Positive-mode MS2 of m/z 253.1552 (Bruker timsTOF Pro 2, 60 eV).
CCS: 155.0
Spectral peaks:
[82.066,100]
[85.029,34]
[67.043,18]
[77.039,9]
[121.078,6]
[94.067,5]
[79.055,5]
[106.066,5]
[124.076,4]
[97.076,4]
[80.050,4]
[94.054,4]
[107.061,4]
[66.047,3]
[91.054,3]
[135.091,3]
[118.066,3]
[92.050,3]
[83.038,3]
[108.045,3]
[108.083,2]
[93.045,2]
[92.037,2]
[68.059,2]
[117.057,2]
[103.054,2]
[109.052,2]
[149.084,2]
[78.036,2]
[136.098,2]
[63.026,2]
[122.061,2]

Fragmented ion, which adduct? [M+H]+. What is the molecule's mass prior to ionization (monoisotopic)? 252.1474. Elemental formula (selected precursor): C13H21N2O3+. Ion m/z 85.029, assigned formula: C4H5O2+. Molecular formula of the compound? C13H20N2O3. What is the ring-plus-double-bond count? 5. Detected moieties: amide. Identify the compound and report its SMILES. C(CNC(=O)C1CC1OCC)c1c(C)noc1C.
